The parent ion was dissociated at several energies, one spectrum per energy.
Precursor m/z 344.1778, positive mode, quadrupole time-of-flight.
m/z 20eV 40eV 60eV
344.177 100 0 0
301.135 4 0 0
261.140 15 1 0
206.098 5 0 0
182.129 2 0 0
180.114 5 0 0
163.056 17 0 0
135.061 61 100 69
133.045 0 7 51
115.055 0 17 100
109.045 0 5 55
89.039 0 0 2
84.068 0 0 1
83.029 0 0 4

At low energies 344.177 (C19H23FN3O2+) dominates the spectrum; 115.055 (C9H7+) does so at high energies.
Q: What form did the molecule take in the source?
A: [M+H]+
Q: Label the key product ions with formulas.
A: 261.140 C15H18FN2O+, 163.056 C10H8FO+, 135.061 C9H8F+, 133.045 C9H6F+, 115.055 C9H7+, 109.045 C7H6F+
Q: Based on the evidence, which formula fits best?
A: C19H22FN3O2
Q: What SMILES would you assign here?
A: Cc1cc(CN2CCN(C(=O)C3(c4ccc(F)cc4)CC3)CC2)no1
